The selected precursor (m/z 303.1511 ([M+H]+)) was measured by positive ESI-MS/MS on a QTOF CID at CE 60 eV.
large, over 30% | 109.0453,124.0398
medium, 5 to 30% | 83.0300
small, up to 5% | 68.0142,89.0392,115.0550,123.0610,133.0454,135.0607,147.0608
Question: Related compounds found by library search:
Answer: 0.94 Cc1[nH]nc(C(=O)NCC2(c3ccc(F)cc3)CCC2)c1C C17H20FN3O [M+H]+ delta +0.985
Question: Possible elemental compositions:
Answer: C14H20F2N2O3 (-1.2 ppm), C17H19FN2O2 (+2.5 ppm), C9H18N8O4 (-4.2 ppm), C12H22N4O3S (+8.5 ppm); 30 CHNOPSFCl formulas within 10 ppm
Question: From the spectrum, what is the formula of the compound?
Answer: C17H19FN2O2
Question: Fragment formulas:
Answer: 124.0398 C6H6NO2+; 109.0453 C7H6F+
Question: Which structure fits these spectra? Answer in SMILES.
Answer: CCc1ocnc1C(=O)NC1(Cc2cccc(F)c2)CCC1
